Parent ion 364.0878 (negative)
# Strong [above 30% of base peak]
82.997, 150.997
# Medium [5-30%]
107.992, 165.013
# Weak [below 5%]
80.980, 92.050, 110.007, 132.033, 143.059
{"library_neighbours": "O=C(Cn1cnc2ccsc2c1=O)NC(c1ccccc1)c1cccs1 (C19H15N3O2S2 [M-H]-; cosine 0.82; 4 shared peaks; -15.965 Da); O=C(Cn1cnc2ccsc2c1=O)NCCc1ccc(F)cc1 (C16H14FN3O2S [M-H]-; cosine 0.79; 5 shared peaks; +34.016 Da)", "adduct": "[M-H]-", "candidate_formulas": "C18H15N5O2S (+1.2 ppm), C10H19F3N3O6P (-3.5 ppm), C12H18Cl2FN7O (+4.6 ppm), C12H17F2N5O4S (-5.1 ppm), C11H20N5O5PS (+7.7 ppm); 115 CHNOPSFCl formulas within 10 ppm", "formula": "C18H15N5O2S", "precursor_ion": "C18H14N5O2S-", "name": "2-{4-oxo-3H,4H-thieno[2,3-d]pyrimidin-3-yl}-N-[(1-phenyl-1H-pyrazol-4-yl)methyl]acetamide", "smiles": "O=C(Cn1cnc2sccc2c1=O)NCc1cnn(-c2ccccc2)c1", "instrument": "Bruker timsTOF Pro 2", "collision_energy": "60 eV", "ccs": "187.3"}
